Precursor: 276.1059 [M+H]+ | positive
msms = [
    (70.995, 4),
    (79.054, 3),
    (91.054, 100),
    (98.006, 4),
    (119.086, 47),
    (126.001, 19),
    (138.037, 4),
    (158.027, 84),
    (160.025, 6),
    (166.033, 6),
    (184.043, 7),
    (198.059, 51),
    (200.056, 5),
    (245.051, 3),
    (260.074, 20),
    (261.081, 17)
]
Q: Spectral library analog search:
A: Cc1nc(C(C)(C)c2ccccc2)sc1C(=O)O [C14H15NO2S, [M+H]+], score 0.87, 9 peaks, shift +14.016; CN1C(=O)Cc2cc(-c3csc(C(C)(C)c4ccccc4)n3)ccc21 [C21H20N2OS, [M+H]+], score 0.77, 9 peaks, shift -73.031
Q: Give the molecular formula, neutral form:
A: C15H17NO2S
Q: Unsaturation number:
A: 8
Q: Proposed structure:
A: COC(=O)c1sc(C(C)(C)c2ccccc2)nc1C
Q: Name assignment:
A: methyl 4-methyl-2-(2-phenylpropan-2-yl)-1,3-thiazole-5-carboxylate
Q: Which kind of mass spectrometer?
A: Bruker timsTOF Pro 2
Q: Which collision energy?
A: 40 eV
Q: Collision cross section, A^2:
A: 161.1
